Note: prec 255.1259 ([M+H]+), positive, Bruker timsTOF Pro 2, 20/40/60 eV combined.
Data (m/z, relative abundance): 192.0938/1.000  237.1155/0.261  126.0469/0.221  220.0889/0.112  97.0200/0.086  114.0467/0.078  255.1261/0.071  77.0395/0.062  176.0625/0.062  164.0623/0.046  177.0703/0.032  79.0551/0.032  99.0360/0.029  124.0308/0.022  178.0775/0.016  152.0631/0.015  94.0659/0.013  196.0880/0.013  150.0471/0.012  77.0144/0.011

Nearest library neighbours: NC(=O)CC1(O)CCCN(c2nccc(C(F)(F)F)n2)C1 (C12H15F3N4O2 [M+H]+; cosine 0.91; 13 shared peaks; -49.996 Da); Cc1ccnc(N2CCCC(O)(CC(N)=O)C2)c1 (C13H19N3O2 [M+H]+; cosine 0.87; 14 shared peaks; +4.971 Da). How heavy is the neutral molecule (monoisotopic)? 254.1179. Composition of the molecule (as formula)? C11H15FN4O2. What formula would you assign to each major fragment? 237.1155 C11H14FN4O+, 220.0889 C11H11FN3O+, 192.0938 C10H11FN3+, 176.0625 C9H7FN3+, 164.0623 C8H7FN3+, 126.0469 C5H5FN3+, 114.0467 C4H5FN3+, 97.0200 C4H2FN2+. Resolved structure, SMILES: NC(=O)CC1(O)CCCN(c2ncc(F)cn2)C1.
